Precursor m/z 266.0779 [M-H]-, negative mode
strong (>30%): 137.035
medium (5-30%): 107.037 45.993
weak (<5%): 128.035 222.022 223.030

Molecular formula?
C11H13N3O5
Molecular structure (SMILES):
NC(CCC(=O)Nc1ccc([N+](=O)[O-])cc1)C(=O)O
Instrument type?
Orbitrap ID-X
Energy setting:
60% (normalized)
